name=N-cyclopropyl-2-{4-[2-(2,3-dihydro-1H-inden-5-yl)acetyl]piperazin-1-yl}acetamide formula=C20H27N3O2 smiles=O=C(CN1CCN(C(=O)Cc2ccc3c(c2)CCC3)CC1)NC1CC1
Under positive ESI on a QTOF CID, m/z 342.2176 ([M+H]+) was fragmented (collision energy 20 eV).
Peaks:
large: 184.1455,342.2183 | medium: 99.0921,257.1657
Ion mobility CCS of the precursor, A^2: 189.2
